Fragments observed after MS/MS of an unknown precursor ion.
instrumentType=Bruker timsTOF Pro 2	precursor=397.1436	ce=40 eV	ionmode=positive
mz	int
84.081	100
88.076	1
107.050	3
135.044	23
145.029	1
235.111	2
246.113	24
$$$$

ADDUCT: [M+H]+
FORMULA: C18H24N2O6S
SMILES: O=C(O)c1ccc(CC(=O)N2CCCC(S(=O)(=O)N3CCOCC3)C2)cc1
